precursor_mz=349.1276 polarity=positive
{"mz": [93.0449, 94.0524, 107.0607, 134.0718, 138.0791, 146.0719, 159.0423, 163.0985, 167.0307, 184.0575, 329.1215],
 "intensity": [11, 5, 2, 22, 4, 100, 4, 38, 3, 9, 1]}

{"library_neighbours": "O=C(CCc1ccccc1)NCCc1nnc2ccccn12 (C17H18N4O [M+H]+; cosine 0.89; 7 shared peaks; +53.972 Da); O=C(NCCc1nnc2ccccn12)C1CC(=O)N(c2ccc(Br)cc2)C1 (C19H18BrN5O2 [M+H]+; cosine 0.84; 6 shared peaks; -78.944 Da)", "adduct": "[M+H]+", "candidate_formulas": "C17H15F3N4O (+1.5 ppm), C15H12N10O (+2.2 ppm), C17H23F3S2 (+2.9 ppm); 91 CHNOPSFCl formulas within 10 ppm", "formula": "C17H15F3N4O", "precursor_ion": "C17H16F3N4O+", "smiles": "O=C(Cc1cccc(C(F)(F)F)c1)NCCc1nnc2ccccn12", "instrument": "Bruker timsTOF Pro 2", "collision_energy": "40 eV", "ccs": "165.4"}
